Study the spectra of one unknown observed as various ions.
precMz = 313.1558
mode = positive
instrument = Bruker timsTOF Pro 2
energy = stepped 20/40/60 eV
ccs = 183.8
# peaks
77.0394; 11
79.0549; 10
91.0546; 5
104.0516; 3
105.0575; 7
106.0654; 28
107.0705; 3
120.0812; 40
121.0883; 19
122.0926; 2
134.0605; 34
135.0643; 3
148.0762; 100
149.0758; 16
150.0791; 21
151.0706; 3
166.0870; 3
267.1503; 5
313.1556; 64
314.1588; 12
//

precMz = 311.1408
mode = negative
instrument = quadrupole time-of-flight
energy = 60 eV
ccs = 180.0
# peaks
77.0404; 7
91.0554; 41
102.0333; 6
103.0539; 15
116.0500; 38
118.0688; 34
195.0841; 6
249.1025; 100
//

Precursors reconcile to 312.1485 from 313.1558 as [M+H]+; 312.1481 from 311.1408 as [M-H]-.
FORMULA	C18H20N2O3
FRAGMENTS	from the [M+H]+ precursor, 150.0791 C8H10N2O+, 148.0762 C9H10NO+, 134.0605 C8H8NO+, 120.0812 C8H10N+, 106.0654 C7H8N+
SMILES	CN(C)c1cccc(C(=O)NC(Cc2ccccc2)C(=O)O)c1
